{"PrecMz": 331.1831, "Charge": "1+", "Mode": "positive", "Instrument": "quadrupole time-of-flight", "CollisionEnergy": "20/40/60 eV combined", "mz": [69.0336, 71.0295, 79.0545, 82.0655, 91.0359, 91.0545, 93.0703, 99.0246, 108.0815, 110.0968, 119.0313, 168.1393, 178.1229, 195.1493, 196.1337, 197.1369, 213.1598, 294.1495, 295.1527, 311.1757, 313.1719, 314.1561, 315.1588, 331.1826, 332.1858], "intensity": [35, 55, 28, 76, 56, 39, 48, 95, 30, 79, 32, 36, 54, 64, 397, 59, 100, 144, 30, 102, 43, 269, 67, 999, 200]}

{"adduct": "[M+H]+", "neutral_mass": "330.1755", "precursor_ion": "C16H25F2N2O3+", "fragments": "314.1561 C16H22F2NO3+, 311.1757 C16H24FN2O3+, 294.1495 C16H21FNO3+, 213.1598 C11H21N2O2+, 196.1337 C11H18NO2+, 110.0968 C7H12N+, 99.0246 C5H4FO+, 82.0655 C5H8N+", "neutral_losses": "H3N (ammonia) to 314.1561, FH (hydrogen fluoride) to 311.1757", "formula": "C16H24F2N2O3", "groups": "amide, piperidine", "smiles": "C1COC(CC2CCN(C(=O)C3CC(F)(F)C3)CC2)C1C(N)=O"}
